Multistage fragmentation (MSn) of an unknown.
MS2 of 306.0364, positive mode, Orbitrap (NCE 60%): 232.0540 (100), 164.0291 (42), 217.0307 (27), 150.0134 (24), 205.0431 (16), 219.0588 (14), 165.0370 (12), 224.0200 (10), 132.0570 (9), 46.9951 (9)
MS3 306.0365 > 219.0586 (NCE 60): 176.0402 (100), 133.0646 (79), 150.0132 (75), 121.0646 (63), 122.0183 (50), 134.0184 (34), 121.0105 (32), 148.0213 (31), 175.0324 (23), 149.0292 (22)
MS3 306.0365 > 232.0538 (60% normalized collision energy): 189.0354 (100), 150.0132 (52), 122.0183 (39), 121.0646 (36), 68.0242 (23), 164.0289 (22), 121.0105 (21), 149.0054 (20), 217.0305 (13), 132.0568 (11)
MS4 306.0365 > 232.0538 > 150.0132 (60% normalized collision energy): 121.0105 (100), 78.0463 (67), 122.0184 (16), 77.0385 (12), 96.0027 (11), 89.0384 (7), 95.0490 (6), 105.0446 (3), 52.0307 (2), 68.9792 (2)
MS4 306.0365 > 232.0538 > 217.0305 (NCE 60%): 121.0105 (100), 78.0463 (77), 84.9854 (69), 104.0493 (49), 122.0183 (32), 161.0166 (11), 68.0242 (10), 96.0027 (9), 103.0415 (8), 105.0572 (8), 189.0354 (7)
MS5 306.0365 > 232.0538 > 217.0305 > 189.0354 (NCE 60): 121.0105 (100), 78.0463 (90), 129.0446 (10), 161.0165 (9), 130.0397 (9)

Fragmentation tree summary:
C13H12N3O2S2+ -(C2HNOS)-> C11H11N2OS+
C13H12N3O2S2+ -(C2H2OS)-> C11H10N3OS+ -(CH3)-> C10H7N3OS+ -(CO)-> C9H7N3S+
Which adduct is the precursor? [M+H]+. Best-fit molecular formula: C13H11N3O2S2. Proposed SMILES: COc1ccc(-c2csc(N3C(=O)CNC3=S)n2)cc1.
